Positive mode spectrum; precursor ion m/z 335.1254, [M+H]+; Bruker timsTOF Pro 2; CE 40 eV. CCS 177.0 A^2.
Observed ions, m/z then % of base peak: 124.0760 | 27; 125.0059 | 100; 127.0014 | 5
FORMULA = C17H22N2OS2
GROUPS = amide, tertiary amine, pyrrolidine, thiophene
NAME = 5-methyl-N-[1-(pyrrolidin-1-yl)-1-(thiophen-2-yl)propan-2-yl]thiophene-2-carboxamide
SMILES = Cc1ccc(C(=O)NC(C)C(c2cccs2)N2CCCC2)s1
